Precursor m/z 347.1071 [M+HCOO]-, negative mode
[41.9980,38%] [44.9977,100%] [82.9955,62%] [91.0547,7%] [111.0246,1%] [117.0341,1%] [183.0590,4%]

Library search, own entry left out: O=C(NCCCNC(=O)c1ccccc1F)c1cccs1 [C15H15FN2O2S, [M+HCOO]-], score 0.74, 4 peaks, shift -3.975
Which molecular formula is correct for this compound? C16H18N2O2S
What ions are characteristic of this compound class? 41.9980 = cyanate
What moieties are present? amide, benzene ring, thiophene
Identify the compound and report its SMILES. C(CCNC(=O)c1cccs1)NC(=O)Cc1ccccc1
Which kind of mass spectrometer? Orbitrap ID-X
Energy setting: NCE 60%
